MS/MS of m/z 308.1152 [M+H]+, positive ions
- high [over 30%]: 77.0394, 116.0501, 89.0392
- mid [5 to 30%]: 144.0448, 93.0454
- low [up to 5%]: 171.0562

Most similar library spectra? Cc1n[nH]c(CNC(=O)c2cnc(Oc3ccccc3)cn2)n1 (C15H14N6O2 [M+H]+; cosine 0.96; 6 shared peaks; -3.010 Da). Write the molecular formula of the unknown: C16H13N5O2. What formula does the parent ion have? C16H14N5O2+. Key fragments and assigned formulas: 171.0562 C10H7N2O+; 93.0454 C5H5N2+; 77.0394 C6H5+. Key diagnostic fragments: 77.0394 = phenyl. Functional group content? amide, benzene ring. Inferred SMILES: O=C(NCc1cnccn1)c1cnc(Oc2ccccc2)cn1. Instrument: Bruker timsTOF Pro 2. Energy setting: 60 eV. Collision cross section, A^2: 177.4.
